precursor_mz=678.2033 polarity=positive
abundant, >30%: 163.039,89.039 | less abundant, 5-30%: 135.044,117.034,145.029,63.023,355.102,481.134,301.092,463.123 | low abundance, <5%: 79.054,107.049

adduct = [M+NH4]+
formula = C31H32O16
smiles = CC(O)(CC(=O)O)CC(=O)OC1C(OC(=O)C=Cc2ccc(O)c(O)c2)CC(O)(C(=O)O)CC1OC(=O)C=Cc1ccc(O)c(O)c1
name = 4-O-(4-Carboxy-3-hydroxy-3-methylbutanoyl)-3,5-di-O-caffeoylquinic acid
instrument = Orbitrap ID-X, MSn scans merged into one pseudo-MS2
collision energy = NCE 15/20/40/60 merged
